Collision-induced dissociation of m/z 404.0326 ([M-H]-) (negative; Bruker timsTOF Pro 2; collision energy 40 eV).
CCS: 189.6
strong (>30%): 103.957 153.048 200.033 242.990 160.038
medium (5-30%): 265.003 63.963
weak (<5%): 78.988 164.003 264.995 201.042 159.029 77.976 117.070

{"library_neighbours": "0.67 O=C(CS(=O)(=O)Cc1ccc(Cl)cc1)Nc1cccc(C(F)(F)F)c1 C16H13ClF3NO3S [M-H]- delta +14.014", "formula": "C17H15ClF3NO3S", "precursor_ion": "C17H14ClF3NO3S-", "smiles": "CC(c1ccc(Cl)cc1)S(=O)(=O)CC(=O)Nc1ccc(C(F)(F)F)cc1"}
